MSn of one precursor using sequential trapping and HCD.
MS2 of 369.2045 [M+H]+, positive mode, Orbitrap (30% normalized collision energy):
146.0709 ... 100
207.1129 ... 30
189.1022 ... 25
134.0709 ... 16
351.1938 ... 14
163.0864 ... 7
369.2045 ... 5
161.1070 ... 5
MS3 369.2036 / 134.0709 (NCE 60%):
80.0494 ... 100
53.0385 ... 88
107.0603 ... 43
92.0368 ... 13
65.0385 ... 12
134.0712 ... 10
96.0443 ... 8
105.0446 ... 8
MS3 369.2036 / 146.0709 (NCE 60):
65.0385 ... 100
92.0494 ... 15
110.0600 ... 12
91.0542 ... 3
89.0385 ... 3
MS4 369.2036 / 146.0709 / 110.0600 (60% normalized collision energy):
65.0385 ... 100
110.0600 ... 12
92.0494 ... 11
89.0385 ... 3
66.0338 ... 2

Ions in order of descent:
C19H25N6O2+, minus C12H17N3O2 gives C7H8N3+
C19H25N6O2+, minus C11H17N3O2 gives C8H8N3+
1. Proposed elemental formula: C19H24N6O2
2. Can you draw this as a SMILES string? CCn1nc2c(c1C(=O)NCc1nnc3ccc(C)cn13)CC(C)OC2C
